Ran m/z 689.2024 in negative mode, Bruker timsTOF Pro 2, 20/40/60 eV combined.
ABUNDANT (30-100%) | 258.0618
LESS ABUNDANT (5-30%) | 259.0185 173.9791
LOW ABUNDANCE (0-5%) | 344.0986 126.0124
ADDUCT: [2M-H]-
NEUTRAL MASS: 345.1046
PRECURSOR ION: C30H39F2N2O10S2-
FRAGMENTS: 173.9791 C6H3FO3S-
FORMULA: C15H20FNO5S
RDBE: 6
GROUPS: carboxylic acid, sulfonamide, benzene ring, aryl fluoride
SMILES: CN(C1CCC1)S(=O)(=O)c1ccc(OCCCC(=O)O)c(F)c1
